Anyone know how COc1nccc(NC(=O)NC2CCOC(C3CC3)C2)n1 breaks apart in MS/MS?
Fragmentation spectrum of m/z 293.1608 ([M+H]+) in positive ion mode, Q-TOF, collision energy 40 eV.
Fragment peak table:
peak_list <- data.frame(mzs = c(83.0610, 94.0404, 95.0245, 108.0560, 109.0400, 126.0665, 152.0457),
  intensities = c(3, 4, 7, 2, 29, 100, 2),
  ann = c("C4H7N2+", "C4H4N3+", "C4H3N2O+", "C5H6N3+", "C5H5N2O+", "C5H8N3O+", "C6H6N3O2+"))
CCS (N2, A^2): 178.1
